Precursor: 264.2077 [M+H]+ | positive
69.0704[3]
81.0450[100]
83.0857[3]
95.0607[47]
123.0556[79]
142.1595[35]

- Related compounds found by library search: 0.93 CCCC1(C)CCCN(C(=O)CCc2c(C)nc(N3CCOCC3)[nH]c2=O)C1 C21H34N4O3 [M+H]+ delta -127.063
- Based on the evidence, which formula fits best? C15H25N3O
- Label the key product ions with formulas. 142.1595 C9H20N+, 123.0556 C6H7N2O+, 95.0607 C5H7N2+, 81.0450 C4H5N2+
- Which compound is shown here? 3-(1H-imidazol-4-yl)-1-[4-(propan-2-yl)azepan-1-yl]propan-1-one
- Suggested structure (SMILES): C1CC(C(C)C)CCN(C(=O)CCc2c[nH]cn2)C1
- Which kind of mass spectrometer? Bruker timsTOF Pro 2
- Collision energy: 40 eV
- Collision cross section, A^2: 168.9
